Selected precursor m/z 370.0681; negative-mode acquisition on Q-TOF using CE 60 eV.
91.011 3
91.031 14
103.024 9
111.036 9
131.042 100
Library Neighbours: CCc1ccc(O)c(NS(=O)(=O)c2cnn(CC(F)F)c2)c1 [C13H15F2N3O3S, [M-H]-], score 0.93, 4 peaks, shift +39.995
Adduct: [M-H]-
Neutral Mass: 371.0751
Formula: C15H15F2N3O4S
Groups: carboxylic acid; aniline nitrogen; sulfonamide; benzene ring; pyrazole
Smiles: O=C(O)C1CCN(S(=O)(=O)c2cnn(CC(F)F)c2)c2ccccc21
